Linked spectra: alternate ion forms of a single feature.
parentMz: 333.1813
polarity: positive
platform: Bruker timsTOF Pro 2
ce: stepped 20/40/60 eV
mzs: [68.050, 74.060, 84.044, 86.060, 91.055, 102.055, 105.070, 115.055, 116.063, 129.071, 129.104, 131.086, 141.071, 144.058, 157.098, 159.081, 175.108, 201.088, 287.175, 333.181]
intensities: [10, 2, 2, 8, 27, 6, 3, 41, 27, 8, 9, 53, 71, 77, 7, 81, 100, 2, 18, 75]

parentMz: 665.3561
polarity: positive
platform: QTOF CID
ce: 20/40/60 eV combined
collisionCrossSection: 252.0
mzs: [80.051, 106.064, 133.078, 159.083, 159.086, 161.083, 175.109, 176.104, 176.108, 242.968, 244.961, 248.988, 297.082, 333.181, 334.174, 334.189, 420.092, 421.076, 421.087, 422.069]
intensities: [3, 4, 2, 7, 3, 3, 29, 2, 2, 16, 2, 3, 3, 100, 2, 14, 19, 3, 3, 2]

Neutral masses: 332.1740 from 333.1813 as [M+H]+; 332.1744 from 665.3561 as [2M+H]+.
formula: C18H24N2O4
fragments: from the [M+H]+ precursor, 175.108 C7H15N2O3+, 159.081 C11H11O+, 144.058 C10H8O+, 141.071 C11H9+, 131.086 C10H11+
name: 2-{[(4R)-4-hydroxy-1-[2-(2-methylphenyl)cyclopropanecarbonyl]pyrrolidin-3-yl](methyl)amino}acetic acid
smiles: Cc1ccccc1C1CC1C(=O)N1CC(O)C(N(C)CC(=O)O)C1
